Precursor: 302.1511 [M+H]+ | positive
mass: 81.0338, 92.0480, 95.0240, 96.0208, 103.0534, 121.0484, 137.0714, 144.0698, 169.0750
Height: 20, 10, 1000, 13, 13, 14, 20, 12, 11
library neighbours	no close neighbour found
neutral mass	301.1426
candidate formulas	C11H22F3N3OS (+0.8 ppm), C16H19N3O3 (+3.9 ppm), C11H25FNO5P (-5.4 ppm), C11H20ClN7O (+6.8 ppm), C16H22ClF2N (+9.8 ppm); 30 CHNOPSFCl formulas within 10 ppm
formula	C16H19N3O3
precursor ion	C16H20N3O3+
fragments	95.0240 C4H3N2O+
smiles	CC(C(=O)O)c1cccc(NC(=O)c2ccn(C(C)C)n2)c1
instrument	Bruker timsTOF Pro 2
collision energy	60 eV
ccs	251.2
